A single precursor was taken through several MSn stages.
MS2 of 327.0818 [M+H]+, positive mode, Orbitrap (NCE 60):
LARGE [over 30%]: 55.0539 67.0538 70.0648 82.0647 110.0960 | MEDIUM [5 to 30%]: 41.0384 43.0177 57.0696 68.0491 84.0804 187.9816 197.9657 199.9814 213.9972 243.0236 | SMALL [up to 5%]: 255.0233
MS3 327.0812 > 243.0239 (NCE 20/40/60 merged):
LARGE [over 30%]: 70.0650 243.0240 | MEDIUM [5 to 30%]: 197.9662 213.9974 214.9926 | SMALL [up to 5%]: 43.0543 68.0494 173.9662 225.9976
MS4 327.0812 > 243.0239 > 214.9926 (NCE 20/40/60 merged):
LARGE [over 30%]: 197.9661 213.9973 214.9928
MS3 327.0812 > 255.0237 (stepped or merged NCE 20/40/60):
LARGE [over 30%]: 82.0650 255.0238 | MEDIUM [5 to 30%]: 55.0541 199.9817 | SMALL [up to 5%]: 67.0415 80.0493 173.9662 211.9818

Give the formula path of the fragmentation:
C13H20BrN4O+ -(C5H8O)-> C8H12BrN4+ -(C2H4)-> C6H8BrN4+
C13H20BrN4O+ -(C4H8O)-> C9H12BrN4+
Candidate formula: C13H19BrN4O
Compound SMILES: Brc1cnc(NC2CCN(C3CCOCC3)C2)nc1
